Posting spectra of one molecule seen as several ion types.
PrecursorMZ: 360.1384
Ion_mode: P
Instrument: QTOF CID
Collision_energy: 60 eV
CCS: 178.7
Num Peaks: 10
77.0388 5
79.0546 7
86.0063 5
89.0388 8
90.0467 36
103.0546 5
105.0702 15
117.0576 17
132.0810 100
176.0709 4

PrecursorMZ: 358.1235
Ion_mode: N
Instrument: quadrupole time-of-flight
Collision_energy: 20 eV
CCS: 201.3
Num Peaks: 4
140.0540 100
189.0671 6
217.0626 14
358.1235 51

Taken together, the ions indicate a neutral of 359.1311 from 360.1384 as [M+H]+; 359.1308 from 358.1235 as [M-H]-.
FORMULA	C18H21N3O3S
FRAGMENTS	from the [M-H]- precursor, 217.0626 C11H9N2O3-, 189.0671 C10H9N2O2-, 140.0540 C7H10NS-
SMILES	O1CCN(c2ccc(CNC(=O)c3cnc(C(C)(C)C)s3)cc2)C1=O
NAME	2-tert-butyl-N-{[4-(2-oxo-1,3-oxazolidin-3-yl)phenyl]methyl}-1,3-thiazole-5-carboxamide
